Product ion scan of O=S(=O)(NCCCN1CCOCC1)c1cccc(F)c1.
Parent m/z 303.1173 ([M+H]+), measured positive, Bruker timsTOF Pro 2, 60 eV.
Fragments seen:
- Abundant: 95.030 [C6H4F+]
- Less abundant: 100.076 [C5H10NO+], 75.023 [C6H3+], 74.016
- Low abundance: 158.992 [C6H4FO2S+], 123.036
